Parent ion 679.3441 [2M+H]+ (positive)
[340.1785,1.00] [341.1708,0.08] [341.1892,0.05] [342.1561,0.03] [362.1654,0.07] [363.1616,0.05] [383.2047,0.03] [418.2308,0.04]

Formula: C18H21N5O2
Precursor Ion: C36H43N10O4+
Fragments: 340.1785 C18H22N5O2+
Instrument: Bruker timsTOF Pro 2
Collision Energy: 20 eV
Ccs: 246.9
